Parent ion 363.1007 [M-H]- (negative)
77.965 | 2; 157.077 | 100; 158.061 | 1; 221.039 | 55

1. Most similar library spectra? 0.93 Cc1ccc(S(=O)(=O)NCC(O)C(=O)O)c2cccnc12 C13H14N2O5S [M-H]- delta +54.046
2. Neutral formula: C17H20N2O5S
3. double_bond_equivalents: 9
4. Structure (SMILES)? Cc1ccc2cccnc2c1S(=O)(=O)NCC1(C(=O)O)CCOCC1
5. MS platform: Bruker timsTOF Pro 2
6. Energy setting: 40 eV
7. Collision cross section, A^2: 180.5
